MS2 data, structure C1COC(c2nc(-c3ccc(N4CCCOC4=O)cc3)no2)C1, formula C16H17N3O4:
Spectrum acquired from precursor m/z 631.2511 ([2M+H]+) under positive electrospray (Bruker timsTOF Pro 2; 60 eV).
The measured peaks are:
316.130 <1000> (C16H18N3O4+); 244.109 <613> (C13H14N3O2+); 218.092 <529> (C11H12N3O2+); 71.049 <150> (C4H7O+); 288.100 <123> (C14H14N3O4+); 146.075 <114> (C10H10O+); 146.070 <104> (C8H8N3+); 159.094 <64>; 174.065 <57> (C9H8N3O+); 176.071 <42> (C10H10NO2+); 253.098 <42> (C15H13N2O2+); 175.053 <37>; 118.051 <34>.
